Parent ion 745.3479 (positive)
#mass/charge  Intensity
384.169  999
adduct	[2M+Na]+
formula	C22H23N3O2
instrument	Bruker timsTOF Pro 2
collision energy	stepped 20/40/60 eV
ccs	280.0
